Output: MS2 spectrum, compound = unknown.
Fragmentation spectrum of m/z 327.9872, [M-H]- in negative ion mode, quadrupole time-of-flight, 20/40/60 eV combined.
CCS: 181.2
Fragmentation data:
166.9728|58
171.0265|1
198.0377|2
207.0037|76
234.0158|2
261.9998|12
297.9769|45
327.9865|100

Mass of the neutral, [M-H]- basis: 327.9872 + 1.0073 = 328.9945 Da
Got 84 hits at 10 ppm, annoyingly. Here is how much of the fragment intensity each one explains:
C12H12NO4PS2 -0.2 ppm, 100%
C9H8ClF3N3O3P +0.3 ppm, 100%
C10H8Cl2F3N3O2 -0.3 ppm, 100%
C13H12ClNO3S2 -0.7 ppm, 100%
The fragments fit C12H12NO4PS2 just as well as C13H12ClNO3S2, but the true formula is C13H12ClNO3S2 (-0.7 ppm, RDBE 8).
Fragment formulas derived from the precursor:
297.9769 C12H9ClNO2S2-, loss of formaldehyde (CH2O)
261.9998 C12H8NO2S2-, loss of CH3ClO
166.9728 C8H4ClS-, loss of C5H7NO3S
Proposed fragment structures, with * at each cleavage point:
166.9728 *c1sc2ccccc2c1Cl
Answer: C13H12ClNO3S2, O=S(=O)(NC1C2COCC21)c1sc2ccccc2c1Cl
